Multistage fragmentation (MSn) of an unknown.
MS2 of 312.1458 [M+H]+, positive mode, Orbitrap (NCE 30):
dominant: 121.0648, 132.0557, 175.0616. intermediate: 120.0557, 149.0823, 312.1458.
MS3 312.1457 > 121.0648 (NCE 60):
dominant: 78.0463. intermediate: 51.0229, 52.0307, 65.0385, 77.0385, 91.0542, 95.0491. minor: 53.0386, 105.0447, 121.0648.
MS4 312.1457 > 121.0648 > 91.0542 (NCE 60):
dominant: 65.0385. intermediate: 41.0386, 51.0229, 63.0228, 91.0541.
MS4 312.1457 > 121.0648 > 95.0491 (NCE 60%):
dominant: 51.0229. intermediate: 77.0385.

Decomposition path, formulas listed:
C16H18N5O2+ -(C8H9N5O)-> C8H9O+ -(CH2O)-> C7H7+
C16H18N5O2+ -(C8H9N5O)-> C8H9O+ -(C2H2)-> C6H7O+
1. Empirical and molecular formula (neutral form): C16H17N5O2
2. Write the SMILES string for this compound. c1ccc2nnc(CNC(=O)NCc3ccc(OC)cc3)n2c1
